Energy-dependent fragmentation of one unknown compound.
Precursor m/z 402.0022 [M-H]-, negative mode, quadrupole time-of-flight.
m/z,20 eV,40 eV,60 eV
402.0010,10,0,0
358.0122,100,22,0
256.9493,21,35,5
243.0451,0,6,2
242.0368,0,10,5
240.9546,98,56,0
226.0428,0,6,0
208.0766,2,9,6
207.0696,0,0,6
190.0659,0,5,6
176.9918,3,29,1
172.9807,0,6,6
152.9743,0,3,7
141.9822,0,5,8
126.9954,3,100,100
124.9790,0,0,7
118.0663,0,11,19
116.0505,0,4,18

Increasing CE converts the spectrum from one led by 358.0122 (C15H11ClF2NO3S-) to one led by 126.9954 (C6H4ClO-).
Identify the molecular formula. C16H12ClF2NO5S
Structure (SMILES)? O=C(O)c1cccc2c1N(S(=O)(=O)c1ccc(OC(F)F)c(Cl)c1)CC2
